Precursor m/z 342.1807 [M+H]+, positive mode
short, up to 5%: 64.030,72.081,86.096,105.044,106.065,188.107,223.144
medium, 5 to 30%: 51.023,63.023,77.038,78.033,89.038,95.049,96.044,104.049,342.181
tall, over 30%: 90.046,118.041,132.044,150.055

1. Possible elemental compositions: C15H27F3NO2P (+0.8 ppm), C19H23N3O3 (-1.5 ppm), C13H29Cl2N5O (-4.4 ppm), C12H28FN5OS2 (+4.4 ppm); 21 CHNOPSFCl formulas within 5 ppm
2. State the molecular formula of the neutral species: C19H23N3O3
3. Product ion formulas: 150.055 C8H8NO2+, 132.044 C8H6NO+, 90.046 C7H6+
4. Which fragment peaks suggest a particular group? 77.038 = phenyl
5. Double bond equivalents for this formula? 10
6. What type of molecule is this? Benzenoids > Benzene and substituted derivatives > N-phenylureas
7. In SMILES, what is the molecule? O=C(Nc1ccccc1)N(CCCC)Cc1ccc(C(=O)NO)cc1
8. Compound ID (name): Nexturastat A
9. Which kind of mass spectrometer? Orbitrap ID-X, MSn scans merged into one pseudo-MS2
10. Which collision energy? stepped or merged NCE 20/30/40/60
